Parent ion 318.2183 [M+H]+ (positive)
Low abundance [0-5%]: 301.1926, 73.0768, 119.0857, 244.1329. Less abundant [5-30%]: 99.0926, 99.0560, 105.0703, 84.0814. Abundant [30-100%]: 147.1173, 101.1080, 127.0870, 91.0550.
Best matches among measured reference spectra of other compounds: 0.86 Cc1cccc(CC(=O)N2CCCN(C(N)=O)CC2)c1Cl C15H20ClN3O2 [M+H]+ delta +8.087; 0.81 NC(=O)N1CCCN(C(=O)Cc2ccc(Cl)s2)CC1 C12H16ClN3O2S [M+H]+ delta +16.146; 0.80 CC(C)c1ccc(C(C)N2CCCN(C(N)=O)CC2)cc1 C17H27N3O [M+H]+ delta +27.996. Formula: C18H27N3O2. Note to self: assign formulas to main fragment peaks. 147.1173 C11H15+, 127.0870 C6H11N2O+, 105.0703 C8H9+, 101.1080 C5H13N2+, 99.0926 C5H11N2+, 99.0560 C4H7N2O+, 91.0550 C7H7+, 84.0814 C5H10N+. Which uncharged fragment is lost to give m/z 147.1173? C7H13N3O2. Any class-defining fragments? 91.0550 = benzyl/tropylium. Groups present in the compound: amide; urea; benzene ring. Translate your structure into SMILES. CCCCc1ccc(CC(=O)N2CCCN(C(N)=O)CC2)cc1. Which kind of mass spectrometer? Bruker timsTOF Pro 2. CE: 40 eV. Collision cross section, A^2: 182.6.
